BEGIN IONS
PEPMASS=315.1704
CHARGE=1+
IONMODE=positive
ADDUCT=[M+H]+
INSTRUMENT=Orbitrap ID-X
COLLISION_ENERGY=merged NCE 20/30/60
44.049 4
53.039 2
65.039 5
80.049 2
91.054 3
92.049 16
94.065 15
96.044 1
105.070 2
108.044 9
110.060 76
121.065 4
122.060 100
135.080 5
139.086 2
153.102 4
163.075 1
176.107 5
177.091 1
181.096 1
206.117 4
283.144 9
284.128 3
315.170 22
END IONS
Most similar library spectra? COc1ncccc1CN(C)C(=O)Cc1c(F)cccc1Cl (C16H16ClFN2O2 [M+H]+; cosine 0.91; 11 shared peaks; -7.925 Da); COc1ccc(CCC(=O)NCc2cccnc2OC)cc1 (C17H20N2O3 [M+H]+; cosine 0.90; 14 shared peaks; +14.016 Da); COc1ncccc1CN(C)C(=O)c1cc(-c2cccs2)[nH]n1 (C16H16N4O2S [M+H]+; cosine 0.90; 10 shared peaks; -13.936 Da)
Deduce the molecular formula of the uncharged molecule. C18H22N2O3
Identify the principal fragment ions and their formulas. 122.060 C7H8NO+; 110.060 C6H8NO+; 92.049 C6H6N+
Suggested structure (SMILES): COc1cccc(CCC(=O)N(C)Cc2cccnc2OC)c1
Any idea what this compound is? 3-(3-METHOXYPHENYL)-N-[(2-METHOXYPYRIDIN-3-YL)METHYL]-N-METHYLPROPANAMIDE
